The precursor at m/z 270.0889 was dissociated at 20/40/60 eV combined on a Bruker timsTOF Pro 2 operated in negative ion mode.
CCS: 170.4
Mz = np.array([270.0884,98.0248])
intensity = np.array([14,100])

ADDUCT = [M-H]-
CANDIDATE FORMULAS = C9H16F3N3OS (-1.6 ppm), C14H13N3O3 (+1.8 ppm), C13H18ClNO3 (-5.0 ppm), C8H15F2N3O5 (-6.6 ppm), C6H18ClN7OS (-7.5 ppm); 26 CHNOPSFCl formulas within 10 ppm
FORMULA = C14H13N3O3
FRAGMENTS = 98.0248 C4H4NO2-
SMILES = N#Cc1cccc(NC(=O)CCN2C(=O)CCC2=O)c1
